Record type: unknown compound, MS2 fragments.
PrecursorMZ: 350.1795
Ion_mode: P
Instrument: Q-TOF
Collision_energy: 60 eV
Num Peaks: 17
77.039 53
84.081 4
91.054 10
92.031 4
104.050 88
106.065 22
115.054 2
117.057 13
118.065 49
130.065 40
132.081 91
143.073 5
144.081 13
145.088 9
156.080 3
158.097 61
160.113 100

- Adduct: [M+H]+
- Formula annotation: C17H21F2N5O
- Any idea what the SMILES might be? O=C(Nc1cnn(CC(F)F)c1)NC1CCCN(c2ccccc2)C1
